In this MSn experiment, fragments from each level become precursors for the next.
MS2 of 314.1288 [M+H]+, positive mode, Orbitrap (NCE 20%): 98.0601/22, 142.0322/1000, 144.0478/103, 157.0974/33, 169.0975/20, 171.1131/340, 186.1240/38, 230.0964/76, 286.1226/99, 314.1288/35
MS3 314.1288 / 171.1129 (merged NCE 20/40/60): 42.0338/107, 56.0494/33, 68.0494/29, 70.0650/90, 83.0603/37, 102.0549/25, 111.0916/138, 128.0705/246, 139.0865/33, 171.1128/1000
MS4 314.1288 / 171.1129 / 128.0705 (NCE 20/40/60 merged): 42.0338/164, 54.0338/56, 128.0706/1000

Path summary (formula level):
C12H20N5O3S+, minus C4H5N3OS gives C8H15N2O2+, minus C2H5N gives C6H10NO2+
Candidate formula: C12H19N5O3S
Which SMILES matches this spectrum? n1nc(C)c(C(=O)NCCN2CCN(C(=O)OC)CC2)s1
